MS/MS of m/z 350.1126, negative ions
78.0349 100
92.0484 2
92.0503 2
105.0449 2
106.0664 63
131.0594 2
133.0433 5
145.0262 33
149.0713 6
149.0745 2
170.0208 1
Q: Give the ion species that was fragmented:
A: [M-H]-
Q: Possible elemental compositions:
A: C17H16F3N3O2 (+1.2 ppm), C9H20F3N5O4S (+3.0 ppm), C20H15F2N3O (+4.4 ppm), C13H12F3N9 (+8.8 ppm); 78 CHNOPSFCl formulas within 10 ppm
Q: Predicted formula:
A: C17H16F3N3O2
Q: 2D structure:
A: O=C(CCNC(=O)c1ccc(C(F)(F)F)cc1)NCc1cccnc1
Q: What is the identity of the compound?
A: N-[(pyridin-3-yl)methyl]-3-{[4-(trifluoromethyl)phenyl]formamido}propanamide
Q: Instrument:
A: Bruker timsTOF Pro 2
Q: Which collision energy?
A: 60 eV
Q: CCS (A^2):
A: 178.7
